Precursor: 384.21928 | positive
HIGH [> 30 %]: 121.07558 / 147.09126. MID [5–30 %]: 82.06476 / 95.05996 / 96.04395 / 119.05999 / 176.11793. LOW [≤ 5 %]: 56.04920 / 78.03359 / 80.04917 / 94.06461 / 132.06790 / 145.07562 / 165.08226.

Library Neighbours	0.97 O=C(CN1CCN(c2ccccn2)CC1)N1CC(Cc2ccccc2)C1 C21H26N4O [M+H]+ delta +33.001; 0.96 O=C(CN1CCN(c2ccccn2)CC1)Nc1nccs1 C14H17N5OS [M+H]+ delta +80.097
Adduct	[M+H]+
Candidate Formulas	C21H26FN5O (-0.4 ppm), C15H34ClN5O2S (-0.4 ppm), C20H33NO4S (-2.7 ppm), C17H35Cl2N3O2 (+3.6 ppm), C16H29N7O2S (+4.3 ppm); 22 CHNOPSFCl formulas within 5 ppm
Formula	C21H26FN5O
Groups	amide, tertiary amine, aniline nitrogen, benzene ring, pyridine, piperazine, aryl fluoride
Smiles	CN1CCCN(C(=O)CN2CCN(c3ccccn3)CC2)c2ccc(F)cc21
Instrument	Orbitrap ID-X
Collision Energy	60% (normalized)
